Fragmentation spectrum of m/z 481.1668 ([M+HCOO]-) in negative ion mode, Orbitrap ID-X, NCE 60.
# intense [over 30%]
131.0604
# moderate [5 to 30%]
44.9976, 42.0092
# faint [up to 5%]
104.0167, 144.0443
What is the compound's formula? C22H24N6O2S. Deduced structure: COc1ccc2c(CCNC(=O)C(C)Sc3nnnn3-c3cccc(C)c3)c[nH]c2c1.
